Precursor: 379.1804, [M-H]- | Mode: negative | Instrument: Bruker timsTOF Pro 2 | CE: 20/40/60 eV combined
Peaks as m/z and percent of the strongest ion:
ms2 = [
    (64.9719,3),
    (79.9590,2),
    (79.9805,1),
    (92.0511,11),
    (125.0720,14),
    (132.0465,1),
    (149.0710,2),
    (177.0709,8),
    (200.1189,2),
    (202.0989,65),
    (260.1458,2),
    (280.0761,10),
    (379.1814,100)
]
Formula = C18H28N4O3S
Smiles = O=C(CN1CCN(S(=O)(=O)N2CCCCCC2)CC1)Nc1ccccc1
